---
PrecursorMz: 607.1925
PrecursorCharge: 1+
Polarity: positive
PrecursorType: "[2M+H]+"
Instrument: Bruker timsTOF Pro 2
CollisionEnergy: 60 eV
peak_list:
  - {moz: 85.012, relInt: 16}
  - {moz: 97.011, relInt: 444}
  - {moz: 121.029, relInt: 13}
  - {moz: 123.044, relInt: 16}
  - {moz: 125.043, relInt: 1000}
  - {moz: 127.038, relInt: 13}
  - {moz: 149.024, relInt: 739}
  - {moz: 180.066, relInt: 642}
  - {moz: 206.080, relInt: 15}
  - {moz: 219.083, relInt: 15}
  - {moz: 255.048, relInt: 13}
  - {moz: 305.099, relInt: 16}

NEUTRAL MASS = 303.0929
FORMULA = C16H17NO3S
FRAGMENTS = 180.066 C9H10NO3+, 149.024 C8H5O3+, 125.043 C7H9S+, 97.011 C5H5S+
SMILES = CC(Cc1ccsc1)N(C)C(=O)c1cccc(C(=O)O)c1
